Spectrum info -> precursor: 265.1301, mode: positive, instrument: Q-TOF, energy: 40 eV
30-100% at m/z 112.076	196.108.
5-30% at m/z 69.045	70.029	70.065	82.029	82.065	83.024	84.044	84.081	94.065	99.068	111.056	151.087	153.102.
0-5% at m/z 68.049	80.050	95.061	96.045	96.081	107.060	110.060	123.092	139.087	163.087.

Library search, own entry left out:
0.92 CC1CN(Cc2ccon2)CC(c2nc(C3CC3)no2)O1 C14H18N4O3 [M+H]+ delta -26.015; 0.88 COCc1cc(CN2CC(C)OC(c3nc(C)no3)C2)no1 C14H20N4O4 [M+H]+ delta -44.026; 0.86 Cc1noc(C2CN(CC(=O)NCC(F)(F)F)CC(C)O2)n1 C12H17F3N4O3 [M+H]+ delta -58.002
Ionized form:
[M+H]+
Possible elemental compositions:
C12H16N4O3 (+2.2 ppm), C11H21ClN2O3 (-4.7 ppm), C12H19ClF2N2 (+8.9 ppm); 12 CHNOPSFCl formulas within 10 ppm
What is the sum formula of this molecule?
C12H16N4O3
Calculate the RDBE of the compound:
7
Which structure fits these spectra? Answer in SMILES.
Cc1noc(C2CN(Cc3ccon3)CC(C)O2)n1
